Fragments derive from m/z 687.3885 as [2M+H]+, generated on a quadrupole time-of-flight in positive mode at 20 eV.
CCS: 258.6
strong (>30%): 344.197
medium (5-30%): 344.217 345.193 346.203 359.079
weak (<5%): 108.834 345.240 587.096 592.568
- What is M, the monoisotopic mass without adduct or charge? 343.1896
- Molecular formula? C19H25N3O3
